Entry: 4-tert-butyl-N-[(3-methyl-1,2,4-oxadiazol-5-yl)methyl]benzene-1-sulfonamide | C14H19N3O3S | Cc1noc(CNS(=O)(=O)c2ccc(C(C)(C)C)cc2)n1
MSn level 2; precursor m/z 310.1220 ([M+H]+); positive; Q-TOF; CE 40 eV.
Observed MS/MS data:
91.055 65
93.070 12
105.070 84
117.071 9
118.078 10
131.086 14
133.102 100
161.108 19
